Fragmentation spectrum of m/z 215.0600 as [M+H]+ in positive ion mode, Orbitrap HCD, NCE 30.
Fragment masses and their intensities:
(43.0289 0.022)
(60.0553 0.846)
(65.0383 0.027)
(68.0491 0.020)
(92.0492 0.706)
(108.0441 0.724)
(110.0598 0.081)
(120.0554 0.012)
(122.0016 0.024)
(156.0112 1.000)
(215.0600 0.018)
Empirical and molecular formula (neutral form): C7H10N4O2S
Structure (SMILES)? NC(N)=NS(=O)(=O)c1ccc(N)cc1
Name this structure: sulfaguanidine
